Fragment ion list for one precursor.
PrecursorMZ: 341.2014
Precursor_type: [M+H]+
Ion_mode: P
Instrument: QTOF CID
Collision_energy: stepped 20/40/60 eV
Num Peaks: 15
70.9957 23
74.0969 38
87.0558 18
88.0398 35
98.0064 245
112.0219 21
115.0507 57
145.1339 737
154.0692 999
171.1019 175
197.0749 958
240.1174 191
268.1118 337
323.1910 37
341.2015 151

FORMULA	C16H28N4O2S
SMILES	CC(CC)NC(=O)C(C)NC(=O)NCc1csc(C(C)(C)C)n1
